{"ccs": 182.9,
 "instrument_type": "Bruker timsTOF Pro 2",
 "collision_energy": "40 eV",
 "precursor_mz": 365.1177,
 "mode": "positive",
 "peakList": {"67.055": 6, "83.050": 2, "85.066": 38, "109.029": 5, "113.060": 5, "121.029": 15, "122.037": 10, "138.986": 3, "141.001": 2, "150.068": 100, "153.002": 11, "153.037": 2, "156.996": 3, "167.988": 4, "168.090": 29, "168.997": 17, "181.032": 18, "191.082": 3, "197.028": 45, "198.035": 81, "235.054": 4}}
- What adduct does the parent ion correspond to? [M+H]+
- Best-matching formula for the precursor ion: C17H21N2O5S+
- Propose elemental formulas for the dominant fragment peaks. 197.028 C9H9O3S+, 181.032 C9H9O2S+, 168.997 C7H5O3S+, 168.090 C8H12N2O2+, 153.002 C7H5O2S+, 150.068 C9H10O2+, 121.029 C7H5O2+, 85.066 C5H9O+
- What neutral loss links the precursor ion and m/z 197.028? C8H12N2O2
- What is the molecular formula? C17H20N2O5S
- DBE: 9
- Which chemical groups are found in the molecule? benzene ring
- Which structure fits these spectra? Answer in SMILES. O=S(Cc1noc(C2CCOCC2)n1)c1ccc2c(c1)OCCCO2
